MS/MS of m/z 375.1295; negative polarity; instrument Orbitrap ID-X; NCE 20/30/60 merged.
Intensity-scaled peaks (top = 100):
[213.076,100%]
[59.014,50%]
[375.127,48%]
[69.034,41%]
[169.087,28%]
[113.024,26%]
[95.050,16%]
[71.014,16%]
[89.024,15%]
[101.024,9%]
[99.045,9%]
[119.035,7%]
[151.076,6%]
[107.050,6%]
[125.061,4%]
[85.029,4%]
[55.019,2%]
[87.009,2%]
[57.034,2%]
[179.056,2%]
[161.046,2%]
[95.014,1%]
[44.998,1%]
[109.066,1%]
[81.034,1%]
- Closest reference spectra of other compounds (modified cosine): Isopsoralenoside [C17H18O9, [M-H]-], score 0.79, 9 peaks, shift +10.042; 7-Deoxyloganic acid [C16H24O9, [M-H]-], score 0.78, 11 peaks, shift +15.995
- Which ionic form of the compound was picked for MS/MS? [M-H]-
- Formulas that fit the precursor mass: C16H24O10 (-0.5 ppm), C22H26Cl2O (+1.9 ppm), C13H24F3N2O5P (-1.9 ppm); 54 CHNOPSFCl formulas within 5 ppm
- Composition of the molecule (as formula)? C16H24O10
- Peak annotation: 213.076 C10H13O5-, 169.087 C9H13O3-, 113.024 C5H5O3-, 69.034 C4H5O-, 59.014 C2H3O2-
- Class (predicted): Prenol lipids / Terpene glycosides
- In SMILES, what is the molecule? CC1C(O)CC2C(C(=O)O)=COC(OC3OC(CO)C(O)C(O)C3O)C21
- What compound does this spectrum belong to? Loganic acid
- Literature-reported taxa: Strychnos lucida, Strychnos nux-vomica, among others
